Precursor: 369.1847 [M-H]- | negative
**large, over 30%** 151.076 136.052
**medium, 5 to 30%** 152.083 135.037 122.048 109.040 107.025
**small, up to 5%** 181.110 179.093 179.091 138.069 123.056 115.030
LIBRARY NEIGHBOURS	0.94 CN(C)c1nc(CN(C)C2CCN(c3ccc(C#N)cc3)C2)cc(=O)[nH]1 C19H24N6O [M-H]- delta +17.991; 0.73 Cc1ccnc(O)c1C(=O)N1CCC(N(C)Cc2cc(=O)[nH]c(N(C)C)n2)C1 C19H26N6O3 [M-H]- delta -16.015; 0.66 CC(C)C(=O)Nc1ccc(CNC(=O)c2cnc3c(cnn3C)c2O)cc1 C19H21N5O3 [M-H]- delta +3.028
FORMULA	C19H23FN6O
PRECURSOR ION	C19H22FN6O-
FRAGMENTS	152.083 C7H10N3O-; 136.052 C6H6N3O-; 135.037 C7H4FN2-
SMILES	CN(C)c1nc(CN(C)C2CCN(c3cccc(F)c3C#N)C2)cc(=O)[nH]1
INSTRUMENT	Bruker timsTOF Pro 2
COLLISION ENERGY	60 eV
CCS	190.6
